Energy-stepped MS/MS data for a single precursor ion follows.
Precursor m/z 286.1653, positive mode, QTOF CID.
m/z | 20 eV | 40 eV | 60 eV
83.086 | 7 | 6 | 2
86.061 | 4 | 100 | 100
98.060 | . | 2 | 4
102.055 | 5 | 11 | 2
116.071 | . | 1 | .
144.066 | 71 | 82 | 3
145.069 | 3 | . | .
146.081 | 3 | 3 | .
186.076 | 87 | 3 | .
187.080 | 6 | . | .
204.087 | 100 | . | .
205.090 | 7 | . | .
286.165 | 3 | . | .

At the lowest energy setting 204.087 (C8H14NO5+) is the base peak; at the highest, 86.061 (C4H8NO+) is.
Fragmented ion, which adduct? [M+H]+
What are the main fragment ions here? 204.087 C8H14NO5+, 186.076 C8H12NO4+, 144.066 C6H10NO3+, 102.055 C4H8NO2+, 86.061 C4H8NO+
Formula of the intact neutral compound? C14H23NO5
Putative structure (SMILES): O=C(O)CC1COCCN1C(=O)COC1CCCCC1
Compound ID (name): 2-{4-[2-(cyclohexyloxy)acetyl]morpholin-3-yl}acetic acid
